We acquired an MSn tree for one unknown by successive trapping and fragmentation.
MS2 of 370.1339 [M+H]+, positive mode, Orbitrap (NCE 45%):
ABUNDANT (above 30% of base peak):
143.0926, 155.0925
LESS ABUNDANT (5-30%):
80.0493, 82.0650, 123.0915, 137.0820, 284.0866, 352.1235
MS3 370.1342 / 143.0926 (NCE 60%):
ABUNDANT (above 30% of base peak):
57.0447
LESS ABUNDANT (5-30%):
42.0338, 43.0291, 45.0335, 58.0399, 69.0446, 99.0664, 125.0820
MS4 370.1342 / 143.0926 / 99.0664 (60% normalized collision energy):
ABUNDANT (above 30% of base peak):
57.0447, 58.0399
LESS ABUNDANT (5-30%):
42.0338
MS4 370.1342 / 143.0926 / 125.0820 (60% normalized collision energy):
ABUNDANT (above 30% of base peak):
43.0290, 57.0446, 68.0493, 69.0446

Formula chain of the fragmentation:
C15H21FN5O3S+, minus C10H10FNO2S gives C5H11N4O+, minus C2H4O gives C3H7N4+
C15H21FN5O3S+, minus C10H10FNO2S gives C5H11N4O+, minus H2O gives C5H9N4+
Formula	C15H20FN5O3S
Smiles	CC(O)c1nnc(N2CCN(S(=O)(=O)c3ccc(F)cc3)CC2)n1C
